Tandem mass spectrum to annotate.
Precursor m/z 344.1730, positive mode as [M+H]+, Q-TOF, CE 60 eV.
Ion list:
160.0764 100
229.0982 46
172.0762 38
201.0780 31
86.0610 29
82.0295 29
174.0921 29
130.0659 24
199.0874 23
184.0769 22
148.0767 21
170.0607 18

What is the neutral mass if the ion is [M+H]+? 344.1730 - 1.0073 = 343.1657 Da.
Of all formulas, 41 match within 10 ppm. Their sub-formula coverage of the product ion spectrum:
C15H18FN9 -3.5 ppm, 86%
C17H21N5O3 +3.7 ppm, 100%
C11H22N9O2P +6.7 ppm, 88%
C12H19F2N9O -6.8 ppm, 87%
Going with C17H21N5O3 here - most fragments fit it, +3.7 ppm off, RDBE 10.
Going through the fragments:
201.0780 C10H9N4O+, loss of C7H13NO2
174.0921 C11H12NO+, loss of C6H10N4O2
172.0762 C11H10NO+, loss of C6H12N4O2
170.0607 C11H8NO+, loss of C6H14N4O2
160.0764 C10H10NO+, loss of C7H12N4O2
148.0767 C9H10NO+, loss of C8H12N4O2
130.0659 C9H8N+, loss of C8H14N4O3
86.0610 C4H8NO+, loss of C13H14N4O2
Cleavage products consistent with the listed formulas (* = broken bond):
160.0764 *Nc1c(OC)ccc2c1CCC2
148.0767 *Nc1c(O*)ccc2c1CCC2
130.0659 *Nc1c(*)ccc2c1CCC2
86.0610 *CC(=O)N(C)C
The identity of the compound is c1cc2c(c(NC(=O)c3cn(CC(=O)N(C)C)nn3)c1OC)CCC2, formula C17H21N5O3.
